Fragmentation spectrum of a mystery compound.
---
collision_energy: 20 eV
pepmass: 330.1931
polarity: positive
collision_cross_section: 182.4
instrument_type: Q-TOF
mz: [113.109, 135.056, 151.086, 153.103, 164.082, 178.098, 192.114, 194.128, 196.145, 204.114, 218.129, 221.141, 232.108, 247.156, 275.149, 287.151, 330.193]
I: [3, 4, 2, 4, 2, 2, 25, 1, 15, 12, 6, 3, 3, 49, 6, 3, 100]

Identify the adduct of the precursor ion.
[M+H]+
Empirical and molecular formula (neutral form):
C17H23N5O2
Structure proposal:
C#CCNC(=O)CN1CCCN(C(=O)c2n[nH]c3c2CCC3)CC1
